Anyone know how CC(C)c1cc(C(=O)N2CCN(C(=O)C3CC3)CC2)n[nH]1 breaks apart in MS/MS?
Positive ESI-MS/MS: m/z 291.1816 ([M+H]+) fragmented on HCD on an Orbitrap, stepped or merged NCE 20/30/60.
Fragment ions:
INTENSE: [155.082 [C7H11N2O2+], 223.155 [C11H19N4O+]]
MODERATE: [69.033 [C4H5O+], 87.092 [C4H11N2+], 136.087 [C7H10N3+], 140.058 [C6H8N2O2+], 180.113 [C9H14N3O+], 291.182 [C15H23N4O2+]]
FAINT: [137.071 [C7H9N2O+]]
